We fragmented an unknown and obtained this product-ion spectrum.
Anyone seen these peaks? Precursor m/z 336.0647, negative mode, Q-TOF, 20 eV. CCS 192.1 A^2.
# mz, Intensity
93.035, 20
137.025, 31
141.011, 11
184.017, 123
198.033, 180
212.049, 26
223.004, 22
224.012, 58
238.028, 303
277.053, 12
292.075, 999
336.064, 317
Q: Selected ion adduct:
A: [M-H]-
Q: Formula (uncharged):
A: C16H16ClNO5
Q: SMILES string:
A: COc1cc(C(=O)N(C)Cc2cc(C(=O)O)c(C)o2)ccc1Cl
Q: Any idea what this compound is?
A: 5-{[1-(4-chloro-3-methoxyphenyl)-N-methylformamido]methyl}-2-methylfuran-3-carboxylic acid
